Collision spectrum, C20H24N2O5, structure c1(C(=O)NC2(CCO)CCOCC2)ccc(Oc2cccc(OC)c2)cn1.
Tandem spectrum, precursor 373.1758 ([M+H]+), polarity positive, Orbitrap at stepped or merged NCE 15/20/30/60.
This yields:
#mass/charge,relative abundance %
246.0764,93
245.0923,100
218.0815,67
200.0707,11
185.0473,41
172.0758,7
145.0648,11
95.0492,6
93.0696,6
91.0542,6
81.0697,12
79.0542,5
